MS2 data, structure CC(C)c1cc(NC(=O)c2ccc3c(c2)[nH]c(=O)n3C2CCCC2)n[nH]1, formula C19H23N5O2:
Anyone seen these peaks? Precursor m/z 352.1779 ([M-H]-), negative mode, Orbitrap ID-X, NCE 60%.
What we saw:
       M/Z     I(rel)        ion
--------------------------------
   284.115          7 C14H14N5O2-
   282.100          9 C14H12N5O2-
   266.105          5 C14H12N5O-
   201.103         13 C12H13N2O-
   173.109          4  C11H13N2-
   158.036          5   C8H4N3O-
   150.067        100   C7H8N3O-
   135.044          6   C6H5N3O-
   134.072          8    C7H8N3-
   134.036          6   C6H4N3O-
   133.041         88   C7H5N2O-
   132.033         25   C7H4N2O-
